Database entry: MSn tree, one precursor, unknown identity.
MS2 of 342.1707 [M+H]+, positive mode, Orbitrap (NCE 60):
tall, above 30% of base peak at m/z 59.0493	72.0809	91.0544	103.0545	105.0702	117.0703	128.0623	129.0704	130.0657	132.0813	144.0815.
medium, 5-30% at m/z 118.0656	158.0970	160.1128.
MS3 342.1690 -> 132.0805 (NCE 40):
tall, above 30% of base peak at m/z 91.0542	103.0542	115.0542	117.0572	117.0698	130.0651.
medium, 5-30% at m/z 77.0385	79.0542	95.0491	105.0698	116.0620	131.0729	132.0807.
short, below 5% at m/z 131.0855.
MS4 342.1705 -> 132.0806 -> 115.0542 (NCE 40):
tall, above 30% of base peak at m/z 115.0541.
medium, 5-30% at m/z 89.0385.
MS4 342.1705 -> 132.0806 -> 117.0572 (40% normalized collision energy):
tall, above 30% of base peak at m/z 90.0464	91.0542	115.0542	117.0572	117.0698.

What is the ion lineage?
C20H24NO4+ -(C11H14O4)-> C9H10N+ -(H3N)-> C9H7+
C20H24NO4+ -(C11H14O4)-> C9H10N+ -(CH3)-> C8H7N+
{"formula": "C20H23NO4", "smiles": "CC1CN(CCOc2cccc(C(=O)O)c2)CC(c2ccccc2)O1"}
